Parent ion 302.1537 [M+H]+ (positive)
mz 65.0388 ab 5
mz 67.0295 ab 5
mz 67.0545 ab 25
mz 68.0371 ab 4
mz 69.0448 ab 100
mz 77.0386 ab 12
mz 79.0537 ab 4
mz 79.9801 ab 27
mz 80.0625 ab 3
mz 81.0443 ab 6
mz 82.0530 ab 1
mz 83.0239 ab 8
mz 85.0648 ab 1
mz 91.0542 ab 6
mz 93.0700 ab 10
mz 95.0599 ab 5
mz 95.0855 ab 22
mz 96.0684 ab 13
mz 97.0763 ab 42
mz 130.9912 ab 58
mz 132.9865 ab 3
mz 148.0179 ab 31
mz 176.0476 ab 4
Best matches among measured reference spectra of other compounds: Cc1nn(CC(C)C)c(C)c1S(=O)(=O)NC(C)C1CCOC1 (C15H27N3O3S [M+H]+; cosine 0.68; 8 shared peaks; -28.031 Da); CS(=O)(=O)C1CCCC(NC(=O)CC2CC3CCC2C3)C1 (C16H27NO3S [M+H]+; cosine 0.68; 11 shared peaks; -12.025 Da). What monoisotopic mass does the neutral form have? 301.1460. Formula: C13H23N3O3S. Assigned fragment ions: 130.9912 C3H3N2O2S+; 97.0763 C5H9N2+; 96.0684 C5H8N2+; 95.0855 C7H11+; 93.0700 C7H9+; 79.9801 H2NO2S+; 69.0448 C3H5N2+; 67.0545 C5H7+. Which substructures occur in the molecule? methoxy; sulfonamide; pyrazole. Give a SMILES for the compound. CCn1cc(S(=O)(=O)NC2CC(C)(OC)C2(C)C)cn1. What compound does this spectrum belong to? 1-ethyl-N-(3-methoxy-2,2,3-trimethylcyclobutyl)-1H-pyrazole-4-sulfonamide. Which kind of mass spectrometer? Bruker timsTOF Pro 2. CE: 60 eV. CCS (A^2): 178.8.
